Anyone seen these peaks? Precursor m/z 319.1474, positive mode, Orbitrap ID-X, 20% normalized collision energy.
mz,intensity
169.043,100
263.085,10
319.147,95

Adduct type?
[M+H]+
What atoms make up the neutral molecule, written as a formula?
C17H22N2O2S
Resolved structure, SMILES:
c1cc(C(C)(C)C)ccc1OCCSc1nc(=O)cc(C)[nH]1
